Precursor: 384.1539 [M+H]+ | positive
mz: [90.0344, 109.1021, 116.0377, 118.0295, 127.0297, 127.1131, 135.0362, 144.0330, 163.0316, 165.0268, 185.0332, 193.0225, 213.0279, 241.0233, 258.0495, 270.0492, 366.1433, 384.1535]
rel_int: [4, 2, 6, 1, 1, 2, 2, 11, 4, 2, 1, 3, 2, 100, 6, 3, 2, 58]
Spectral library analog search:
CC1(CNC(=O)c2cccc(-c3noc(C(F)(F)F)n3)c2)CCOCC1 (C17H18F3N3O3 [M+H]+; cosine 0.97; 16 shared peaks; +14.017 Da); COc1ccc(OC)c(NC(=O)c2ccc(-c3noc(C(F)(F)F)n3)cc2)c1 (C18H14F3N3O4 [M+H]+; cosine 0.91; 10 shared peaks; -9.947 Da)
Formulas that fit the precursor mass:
C18H20F3N3O3 (+2.5 ppm), C13H27ClN5O4P (-6.0 ppm), C9H24ClF2N7O5 (-7.6 ppm), C23H20F3NO (-8.0 ppm); 100 CHNOPSFCl formulas within 10 ppm
What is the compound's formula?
C18H20F3N3O3
Top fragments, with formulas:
270.0492 C11H7F3N3O2+; 258.0495 C10H7F3N3O2+; 241.0233 C10H4F3N2O2+; 90.0344 C6H4N+
To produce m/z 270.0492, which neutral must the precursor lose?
C7H14O
Write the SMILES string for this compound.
CCC1(CNC(=O)c2cccc(-c3noc(C(F)(F)F)n3)c2)CCOCC1
Instrument:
Bruker timsTOF Pro 2
CE:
stepped 20/40/60 eV
CCS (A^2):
189.2
